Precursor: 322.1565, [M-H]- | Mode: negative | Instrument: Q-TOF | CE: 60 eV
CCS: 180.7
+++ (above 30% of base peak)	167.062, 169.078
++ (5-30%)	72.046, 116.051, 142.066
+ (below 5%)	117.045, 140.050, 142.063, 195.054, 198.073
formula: C19H21N3O2
smiles: CCC(=O)N1CCC(C(=O)Nc2ncccc2-c2ccccc2)C1
name: N-(3-phenylpyridin-2-yl)-1-propanoylpyrrolidine-3-carboxamide
